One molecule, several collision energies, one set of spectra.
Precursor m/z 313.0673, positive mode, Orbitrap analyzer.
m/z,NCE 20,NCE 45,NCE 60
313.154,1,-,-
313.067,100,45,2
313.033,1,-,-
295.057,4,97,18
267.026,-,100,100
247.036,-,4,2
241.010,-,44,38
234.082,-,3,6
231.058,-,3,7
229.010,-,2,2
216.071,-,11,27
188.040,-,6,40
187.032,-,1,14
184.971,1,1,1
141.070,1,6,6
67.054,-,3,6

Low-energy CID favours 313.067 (C13H17N2O3S2+), whereas high-energy CID favours 267.026 (C11H11N2O2S2+).
1. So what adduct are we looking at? [M+H]+
2. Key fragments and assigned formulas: 295.057 C13H15N2O2S2+, 267.026 C11H11N2O2S2+, 241.010 C9H9N2O2S2+, 216.071 C12H12N2S+, 187.032 C10H7N2S+
3. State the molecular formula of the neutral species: C13H16N2O3S2
4. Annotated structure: CS(=O)(=O)c1cccc2sc(N3CCCC(O)C3)nc12
